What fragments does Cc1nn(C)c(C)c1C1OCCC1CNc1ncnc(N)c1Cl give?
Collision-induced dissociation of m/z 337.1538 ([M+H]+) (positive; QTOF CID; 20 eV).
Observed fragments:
strong (>30%): 181.1338 [C10H17N2O+] 193.1339 [C11H17N2O+]
medium (5-30%): 157.0279 [C5H6ClN4+] 227.0699 [C9H12ClN4O+] 337.1544 [C15H22ClN6O+]
weak (<5%): 147.0921 [C9H11N2+] 165.1381 [C10H17N2+]
CCS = 176.9
